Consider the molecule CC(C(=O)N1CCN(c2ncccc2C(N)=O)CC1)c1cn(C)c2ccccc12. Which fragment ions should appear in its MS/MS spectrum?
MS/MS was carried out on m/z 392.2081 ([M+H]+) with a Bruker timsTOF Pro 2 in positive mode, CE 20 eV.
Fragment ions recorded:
Abundant [> 30 %]: 158.097 [C11H12N+]; 392.209 [C22H26N5O2+]
Less abundant [5–30 %]: 207.124 [C10H15N4O+]; 375.183 [C22H23N4O2+]
Low abundance [≤ 5 %]: 149.071 [C8H9N2O+]; 190.098 [C10H12N3O+]; 357.171 [C22H21N4O+]
Ion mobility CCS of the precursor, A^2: 191.4
